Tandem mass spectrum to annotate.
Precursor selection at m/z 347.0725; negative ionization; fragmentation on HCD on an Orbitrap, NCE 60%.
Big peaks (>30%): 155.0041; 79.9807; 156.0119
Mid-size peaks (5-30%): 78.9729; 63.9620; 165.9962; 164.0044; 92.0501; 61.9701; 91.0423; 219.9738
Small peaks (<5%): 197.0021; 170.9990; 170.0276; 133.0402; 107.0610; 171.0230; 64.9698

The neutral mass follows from [M-H]- as 347.0725 + 1.0073 = 348.0798 Da.
There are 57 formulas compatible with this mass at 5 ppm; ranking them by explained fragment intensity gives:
C13H20N2O5S2 -4.6 ppm, 100%
C15H17N4O2PS -3.5 ppm, 99%
C13H17FN2O6S +1.8 ppm, 98%
C14H13FN6O2S -2.0 ppm, 98%
Top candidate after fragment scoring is C13H20N2O5S2 at -4.6 ppm with RDBE 5.
With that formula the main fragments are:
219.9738 C6H6NO4S2-, loss of C7H13NO
165.9962 C7H4NO2S-, loss of C6H15NO3S
156.0119 C6H6NO2S-, loss of C7H13NO3S
155.0041 C6H5NO2S-, loss of C7H14NO3S
92.0501 C6H6N-, loss of C7H13NO5S2
79.9807 H2NO2S-, loss of C13H17NO3S
78.9729 HNO2S-, loss of C13H18NO3S
63.9620 O2S-, loss of C13H19N2O3S
61.9701 NOS-, loss of C13H19NO4S
Candidate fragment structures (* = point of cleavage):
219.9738 *S(=O)(=O)c1cccc(S(N)(=O)=O)c1
156.0119 *c1cccc(S(N)(=O)=O)c1
155.0041 *c1cccc(S(N)(=O)=O)c1
79.9807 *S(N)(=O)=O
ID: COC1CC(NS(=O)(=O)c2cccc(S(N)(=O)=O)c2)C1(C)C  FORMULA: C13H20N2O5S2
